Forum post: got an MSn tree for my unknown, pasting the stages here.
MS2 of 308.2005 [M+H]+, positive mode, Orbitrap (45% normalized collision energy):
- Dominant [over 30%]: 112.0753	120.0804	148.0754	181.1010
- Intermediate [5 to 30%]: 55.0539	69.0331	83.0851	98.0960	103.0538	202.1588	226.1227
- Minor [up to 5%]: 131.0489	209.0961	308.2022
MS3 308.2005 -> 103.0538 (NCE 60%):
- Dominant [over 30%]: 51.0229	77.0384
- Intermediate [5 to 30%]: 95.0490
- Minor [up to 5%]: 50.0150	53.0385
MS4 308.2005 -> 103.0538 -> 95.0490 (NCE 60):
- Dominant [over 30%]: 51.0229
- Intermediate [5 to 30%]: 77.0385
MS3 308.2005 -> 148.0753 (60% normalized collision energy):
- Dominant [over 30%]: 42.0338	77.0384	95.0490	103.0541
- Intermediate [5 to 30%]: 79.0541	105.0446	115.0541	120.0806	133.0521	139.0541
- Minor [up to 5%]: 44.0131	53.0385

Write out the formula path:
C21H26NO+ -(C13H19NO)-> C8H7+
C21H26NO+ -(C12H16)-> C9H10NO+
1. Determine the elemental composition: C21H25NO
2. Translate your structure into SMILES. CC(C(=O)NC1CCCCC1)(c1ccccc1)c1ccccc1
3. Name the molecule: N-cyclohexyl-2,2-diphenylpropanamide
